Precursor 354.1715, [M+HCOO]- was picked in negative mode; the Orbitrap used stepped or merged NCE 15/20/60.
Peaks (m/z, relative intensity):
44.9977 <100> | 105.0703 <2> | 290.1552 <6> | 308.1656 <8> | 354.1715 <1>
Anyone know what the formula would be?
C20H23NO2
What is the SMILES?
Cc1cccc(CC(=O)NCC2(O)CCc3ccccc3C2)c1
